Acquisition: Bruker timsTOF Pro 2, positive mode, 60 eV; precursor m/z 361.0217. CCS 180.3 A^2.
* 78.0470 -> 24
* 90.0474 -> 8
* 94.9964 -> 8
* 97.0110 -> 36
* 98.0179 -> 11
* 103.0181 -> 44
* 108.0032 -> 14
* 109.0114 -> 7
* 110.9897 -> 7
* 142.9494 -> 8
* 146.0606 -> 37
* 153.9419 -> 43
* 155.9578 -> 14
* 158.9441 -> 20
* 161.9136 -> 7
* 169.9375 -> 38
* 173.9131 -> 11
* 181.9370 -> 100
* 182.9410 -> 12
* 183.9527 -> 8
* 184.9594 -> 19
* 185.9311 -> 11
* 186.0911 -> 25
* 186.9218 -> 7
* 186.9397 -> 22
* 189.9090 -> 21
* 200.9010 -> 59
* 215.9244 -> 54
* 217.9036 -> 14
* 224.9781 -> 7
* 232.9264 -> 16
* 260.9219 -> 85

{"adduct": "[M+H]+", "neutral_mass": "360.0143", "formula": "C13H17BrN2O3S", "smiles": "CC1CN(C(=O)c2ccc(Br)c(S(C)(=O)=O)c2)CCN1"}
